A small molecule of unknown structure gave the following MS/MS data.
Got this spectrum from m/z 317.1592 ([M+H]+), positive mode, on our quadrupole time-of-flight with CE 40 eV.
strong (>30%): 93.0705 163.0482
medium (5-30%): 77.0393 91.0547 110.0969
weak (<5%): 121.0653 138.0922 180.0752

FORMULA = C14H19F3N4O
SMILES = Cn1nc(CNC(=O)C2CC3CC(N)C3C2)cc1C(F)(F)F
